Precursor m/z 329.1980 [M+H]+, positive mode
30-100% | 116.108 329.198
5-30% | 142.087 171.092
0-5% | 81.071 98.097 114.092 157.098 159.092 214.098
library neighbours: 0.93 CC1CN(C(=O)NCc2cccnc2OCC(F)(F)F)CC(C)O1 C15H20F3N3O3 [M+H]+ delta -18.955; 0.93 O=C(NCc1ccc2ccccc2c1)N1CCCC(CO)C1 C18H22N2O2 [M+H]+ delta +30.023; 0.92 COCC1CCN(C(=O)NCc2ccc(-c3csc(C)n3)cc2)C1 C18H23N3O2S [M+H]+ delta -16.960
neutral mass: 328.1899
formula: C18H24N4O2
fragments: 171.092 C11H11N2+; 142.087 C7H12NO2+; 116.108 C6H14NO+
rdbe: 9
smiles: CC1CN(C(=O)NCc2cccc(-c3cnn(C)c3)c2)CC1CO
instrument: Bruker timsTOF Pro 2
collision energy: 20 eV
ccs: 186.8
